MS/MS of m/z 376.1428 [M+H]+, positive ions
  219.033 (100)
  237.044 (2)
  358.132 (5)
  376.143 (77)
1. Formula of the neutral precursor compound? C19H22ClN3O3
2. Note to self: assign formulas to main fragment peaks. 358.132 C19H21ClN3O2+; 219.033 C11H8ClN2O+
3. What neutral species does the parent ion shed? H2O (water) to 358.132
4. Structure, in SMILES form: Cc1cn(-c2ccccc2Cl)nc1C(=O)N1CCCC(CCC(=O)O)C1
5. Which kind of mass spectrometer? Bruker timsTOF Pro 2
6. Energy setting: 20 eV
7. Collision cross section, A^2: 186.5
